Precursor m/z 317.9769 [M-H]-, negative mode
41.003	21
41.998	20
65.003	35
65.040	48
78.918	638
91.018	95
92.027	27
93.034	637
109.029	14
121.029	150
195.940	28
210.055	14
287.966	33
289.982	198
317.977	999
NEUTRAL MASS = 318.9844
FORMULA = C14H10BrNO3
FRAGMENTS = 289.982 C13H9BrNO2-; 287.966 C13H7BrNO2-; 121.029 C7H5O2-; 93.034 C6H5O-; 91.018 C6H3O-; 78.918 Br-; 65.040 C5H5-
NEUTRAL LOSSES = CO (carbon monoxide) to 289.982; CH2O (formaldehyde) to 287.966
DIAGNOSTIC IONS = 78.918 = bromide
SMILES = O=C(Nc1cccc(Br)c1)c1ccc2c(c1)OCO2
NAME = N-(3-bromophenyl)-1,3-benzodioxole-5-carboxamide
INSTRUMENT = Orbitrap ID-X, MSn scans merged into one pseudo-MS2
COLLISION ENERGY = stepped or merged NCE 20/40/45/60
